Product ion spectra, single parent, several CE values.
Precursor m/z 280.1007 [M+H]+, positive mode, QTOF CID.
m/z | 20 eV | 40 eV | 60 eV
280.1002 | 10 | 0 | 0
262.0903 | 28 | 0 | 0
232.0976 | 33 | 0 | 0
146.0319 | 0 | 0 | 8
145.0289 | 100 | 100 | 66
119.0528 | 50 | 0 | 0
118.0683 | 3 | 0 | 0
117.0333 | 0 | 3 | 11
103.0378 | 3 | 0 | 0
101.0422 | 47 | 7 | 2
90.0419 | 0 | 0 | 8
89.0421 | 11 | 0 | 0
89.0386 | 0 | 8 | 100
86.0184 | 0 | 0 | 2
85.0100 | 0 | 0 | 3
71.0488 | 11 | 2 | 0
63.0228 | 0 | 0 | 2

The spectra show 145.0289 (C9H5O2+) as the strongest signal at low energy, with 89.0386 (C7H5+) taking its place at high energy.
Q: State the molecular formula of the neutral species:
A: C14H17NO3S
Q: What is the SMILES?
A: CSCC(CCO)NC(=O)c1coc2ccccc12
